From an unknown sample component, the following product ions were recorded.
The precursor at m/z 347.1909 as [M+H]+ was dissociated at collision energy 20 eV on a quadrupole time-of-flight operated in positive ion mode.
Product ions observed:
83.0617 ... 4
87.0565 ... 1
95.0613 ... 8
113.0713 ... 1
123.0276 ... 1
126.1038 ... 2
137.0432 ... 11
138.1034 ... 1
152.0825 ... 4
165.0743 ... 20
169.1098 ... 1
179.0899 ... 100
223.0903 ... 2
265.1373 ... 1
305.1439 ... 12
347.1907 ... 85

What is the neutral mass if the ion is [M+H]+? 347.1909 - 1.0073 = 346.1836 Da.
Mass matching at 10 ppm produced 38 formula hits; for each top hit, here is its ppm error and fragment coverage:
C18H26N4OS +2.6 ppm, 100%
C10H22N10O4 +3.1 ppm, 100%
C14H26N4O6 -4.7 ppm, 100%
No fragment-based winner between C18H26N4OS and C10H22N10O4; C18H26N4OS is assigned (+2.6 ppm, RDBE 8).
Going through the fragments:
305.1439 C15H21N4OS+, loss of propene (C3H6)
179.0899 C11H15S+, loss of C7H12N4O
165.0743 C10H13S+, loss of C8H14N4O
152.0825 C7H10N3O+, loss of C11H17NS
137.0432 C8H9S+, loss of C10H18N4O
95.0613 C5H7N2+, loss of C13H20N2OS
83.0617 C4H7N2+, loss of C14H20N2OS
Matched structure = 3-methyl-3-[(1-methyl-1H-pyrazol-4-yl)methyl]-1-{1-[4-(propan-2-ylsulfanyl)phenyl]ethyl}urea, C18H26N4OS, CC(C)Sc1ccc(C(C)NC(=O)N(C)Cc2cnn(C)c2)cc1
